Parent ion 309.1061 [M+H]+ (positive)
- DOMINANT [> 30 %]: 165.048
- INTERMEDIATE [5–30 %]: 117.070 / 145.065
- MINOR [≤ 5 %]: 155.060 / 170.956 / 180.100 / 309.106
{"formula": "C18H16N2OS", "precursor_ion": "C18H17N2OS+", "fragments": "165.048 C8H9N2S+; 145.065 C10H9O+; 117.070 C9H9+", "smiles": "Cc1ccc2nc(NC(=O)C3CC3c3ccccc3)sc2c1", "instrument": "Orbitrap ID-X", "collision_energy": "NCE 30%"}
